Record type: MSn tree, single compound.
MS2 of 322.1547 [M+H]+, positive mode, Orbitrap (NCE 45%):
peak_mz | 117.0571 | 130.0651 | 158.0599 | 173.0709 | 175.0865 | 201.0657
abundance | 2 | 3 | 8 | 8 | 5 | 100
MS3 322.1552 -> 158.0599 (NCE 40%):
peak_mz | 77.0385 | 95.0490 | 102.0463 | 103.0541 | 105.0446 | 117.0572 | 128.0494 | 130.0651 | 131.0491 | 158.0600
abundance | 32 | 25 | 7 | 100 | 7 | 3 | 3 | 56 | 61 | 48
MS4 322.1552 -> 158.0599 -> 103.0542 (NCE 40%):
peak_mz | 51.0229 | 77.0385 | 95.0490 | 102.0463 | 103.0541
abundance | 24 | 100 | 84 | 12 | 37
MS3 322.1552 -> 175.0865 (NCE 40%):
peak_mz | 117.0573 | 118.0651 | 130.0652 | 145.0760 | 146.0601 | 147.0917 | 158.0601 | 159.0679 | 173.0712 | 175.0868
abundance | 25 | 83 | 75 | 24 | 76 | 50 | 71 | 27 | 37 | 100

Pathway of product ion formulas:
C19H20N3O2+ -(C9H12N2O)-> C10H8NO+ -(C2HNO)-> C8H7+
C19H20N3O2+ -(C9H9NO)-> C10H11N2O+
formula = C19H19N3O2
smiles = O=C(NCCc1ccccc1)NCc1ccc(-c2ccco2)nc1
